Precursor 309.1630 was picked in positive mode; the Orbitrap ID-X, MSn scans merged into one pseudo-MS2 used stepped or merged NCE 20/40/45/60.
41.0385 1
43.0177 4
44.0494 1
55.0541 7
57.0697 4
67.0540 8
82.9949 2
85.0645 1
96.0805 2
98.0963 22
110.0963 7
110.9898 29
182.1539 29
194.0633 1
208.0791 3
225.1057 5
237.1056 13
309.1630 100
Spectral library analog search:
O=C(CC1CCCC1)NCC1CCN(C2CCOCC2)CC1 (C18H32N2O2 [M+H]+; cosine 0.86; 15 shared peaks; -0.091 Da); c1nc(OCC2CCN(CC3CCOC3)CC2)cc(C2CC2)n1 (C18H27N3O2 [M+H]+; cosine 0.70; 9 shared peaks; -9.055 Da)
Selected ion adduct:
[M+H]+
Formula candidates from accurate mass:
C16H24N2O2S (-0.4 ppm), C15H26ClFO3 (+0.9 ppm), C9H24N8S2 (-2.6 ppm), C13H22F2N2O4 (+3.1 ppm); 13 CHNOPSFCl formulas within 5 ppm
Give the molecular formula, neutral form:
C16H24N2O2S
Determine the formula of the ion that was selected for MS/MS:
C16H25N2O2S+
What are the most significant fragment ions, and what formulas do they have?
237.1056 C12H17N2OS+, 225.1057 C11H17N2OS+, 182.1539 C11H20NO+, 110.9898 C5H3OS+, 110.0963 C7H12N+, 98.0963 C6H12N+, 67.0540 C5H7+, 55.0541 C4H7+
Is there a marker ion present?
57.0697 = butyl cation
Candidate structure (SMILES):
O=C(NCC1CCN(C2CCOCC2)CC1)c1cccs1
